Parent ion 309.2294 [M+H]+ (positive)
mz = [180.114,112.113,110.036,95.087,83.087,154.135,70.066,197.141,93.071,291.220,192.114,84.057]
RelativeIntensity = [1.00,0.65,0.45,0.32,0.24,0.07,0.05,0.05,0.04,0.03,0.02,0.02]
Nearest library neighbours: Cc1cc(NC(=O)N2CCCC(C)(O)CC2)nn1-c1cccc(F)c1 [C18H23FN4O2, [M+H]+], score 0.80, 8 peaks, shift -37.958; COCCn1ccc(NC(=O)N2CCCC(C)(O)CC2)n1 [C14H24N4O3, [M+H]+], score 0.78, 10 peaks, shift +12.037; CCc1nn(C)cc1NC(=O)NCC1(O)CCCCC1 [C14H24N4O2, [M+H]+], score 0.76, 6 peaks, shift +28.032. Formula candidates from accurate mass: C16H28N4O2 (+2.9 ppm), C11H29ClN8 (+5.7 ppm), C9H25FN10O (+7.9 ppm), C11H26F2N8 (-8.8 ppm); 10 CHNOPSFCl formulas within 10 ppm. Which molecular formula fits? C16H28N4O2. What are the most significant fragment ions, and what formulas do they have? 180.114 C9H14N3O+; 112.113 C7H14N+; 110.036 C4H4N3O+; 95.087 C7H11+; 83.087 C6H11+. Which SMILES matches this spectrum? CC(C)CCn1ccc(NC(=O)N2CCCC(C)(O)CC2)n1. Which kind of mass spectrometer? Bruker timsTOF Pro 2. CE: 40 eV. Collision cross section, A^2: 181.6.
